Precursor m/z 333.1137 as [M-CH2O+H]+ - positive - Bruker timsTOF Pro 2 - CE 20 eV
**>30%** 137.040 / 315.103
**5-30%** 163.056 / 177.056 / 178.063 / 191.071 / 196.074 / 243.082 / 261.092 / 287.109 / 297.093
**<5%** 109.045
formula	C19H19FO6
fragments	315.103 C18H16FO4+; 297.093 C18H14FO3+; 178.063 C10H10O3+; 163.056 C10H8FO+; 137.040 C8H6FO+
neutral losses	H2O (water) to 315.103; H4O2 (two waters) to 297.093
smiles	c12cc(F)cc(COC(=O)CCOc3ccc(OC)cc3)c1OCOC2
name	(6-fluoro-2,4-dihydro-1,3-benzodioxin-8-yl)methyl 3-(4-methoxyphenoxy)propanoate
